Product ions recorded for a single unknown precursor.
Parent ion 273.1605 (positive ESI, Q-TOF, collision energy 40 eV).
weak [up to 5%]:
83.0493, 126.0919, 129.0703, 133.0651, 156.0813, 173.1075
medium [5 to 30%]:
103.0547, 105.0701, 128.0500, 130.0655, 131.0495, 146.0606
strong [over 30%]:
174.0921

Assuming [M+H]+, subtracting the adduct gives 273.1605 - 1.0073 = 272.1532 Da for the neutral.
Against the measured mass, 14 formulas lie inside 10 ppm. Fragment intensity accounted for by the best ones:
C7H22FN6O2P +2.3 ppm, 96%
C16H20N2O2 +2.7 ppm, 100%
C11H21ClN6 +5.9 ppm, 66%
C9H17FN8O +8.4 ppm, 73%
The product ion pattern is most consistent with C16H20N2O2 (mass error +2.7 ppm, RDBE 8).
Assign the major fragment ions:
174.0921 C11H12NO+, loss of C5H9NO
146.0606 C9H8NO+, loss of C7H13NO
131.0495 C9H7O+, loss of C7H14N2O
130.0655 C9H8N+, loss of C7H13NO2
128.0500 C9H6N+, loss of C7H15NO2
105.0701 C8H9+, loss of C8H12N2O2
103.0547 C8H7+, loss of C8H14N2O2
Observed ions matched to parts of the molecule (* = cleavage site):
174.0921 *CCN1CCc2ccccc2C1=O
146.0606 *N1CCc2ccccc2C1=O
131.0495 *CCc1ccccc1C(*)=O
105.0701 *CCc1ccccc1*
Hence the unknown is O=C(CC1CC1)NCCN1CCc2ccccc2C1=O, corresponding to C16H20N2O2.
